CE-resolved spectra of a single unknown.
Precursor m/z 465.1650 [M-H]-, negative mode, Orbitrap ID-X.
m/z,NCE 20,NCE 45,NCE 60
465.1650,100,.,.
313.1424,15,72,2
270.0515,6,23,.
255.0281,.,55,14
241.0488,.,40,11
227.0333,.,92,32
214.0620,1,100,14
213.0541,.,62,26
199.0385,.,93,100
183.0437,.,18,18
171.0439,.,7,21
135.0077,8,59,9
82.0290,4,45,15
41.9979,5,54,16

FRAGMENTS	270.0515 C15H10O5-; 241.0488 C14H9O4-; 135.0077 C7H3O3-; 82.0290 C4H4NO-; 41.9979 CNO-
FORMULA	C25H26N2O7
SMILES	COc1cc(C2C(C(=O)c3ccco3)=C(O)C(=O)N2c2cc(C)on2)ccc1OCCC(C)C
